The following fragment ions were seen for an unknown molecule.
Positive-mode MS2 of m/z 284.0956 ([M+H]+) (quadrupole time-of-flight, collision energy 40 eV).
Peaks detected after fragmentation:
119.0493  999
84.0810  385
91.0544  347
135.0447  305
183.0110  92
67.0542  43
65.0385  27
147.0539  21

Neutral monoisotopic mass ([M+H]+): 284.0956 - 1.0073 = 283.0883 Da
We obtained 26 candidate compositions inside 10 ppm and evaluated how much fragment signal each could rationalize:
C11H11F2N5O2 +0.9 ppm, 100%
C13H17NO4S +1.7 ppm, 100%
C6H12ClF2N9 +3.9 ppm, 100%
Product-ion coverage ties C13H17NO4S with C11H11F2N5O2; formula assigned as C13H17NO4S (+1.7 ppm, RDBE 6).
Reading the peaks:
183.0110 C8H7O3S+, loss of C5H11NO
119.0493 C8H7O+, loss of C5H11NO3S
91.0544 C7H7+, loss of C6H11NO4S; benzyl/tropylium
84.0810 C5H10N+, loss of C8H8O4S
67.0542 C5H7+, loss of C8H11NO4S
Fragment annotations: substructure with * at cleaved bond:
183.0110 *S(=O)(=O)c1ccc2c(c1)CCO2
119.0493 *c1ccc2c(c1)CCO2
Conclusion: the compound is O=S(=O)(NCC1CCCO1)c1ccc2c(c1)CCO2, formula C13H17NO4S.
